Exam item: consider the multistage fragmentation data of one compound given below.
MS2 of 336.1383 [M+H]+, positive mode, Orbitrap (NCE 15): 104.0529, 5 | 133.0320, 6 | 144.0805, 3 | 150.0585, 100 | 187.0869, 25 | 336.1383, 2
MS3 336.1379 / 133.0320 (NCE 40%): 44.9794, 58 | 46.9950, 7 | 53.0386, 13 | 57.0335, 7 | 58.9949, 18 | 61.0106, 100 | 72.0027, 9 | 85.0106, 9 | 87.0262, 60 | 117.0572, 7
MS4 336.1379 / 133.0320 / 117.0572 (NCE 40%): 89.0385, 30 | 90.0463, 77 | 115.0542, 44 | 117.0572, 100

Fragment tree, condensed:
C16H22N3O3S+, minus C11H13N3O gives C5H9O2S+
Molecular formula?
C16H21N3O3S
Predicted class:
Organic acids and derivatives / Carboxylic acids and derivatives
Structural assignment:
CSCCC(NC(=O)NCCc1c[nH]c2ccccc12)C(=O)O
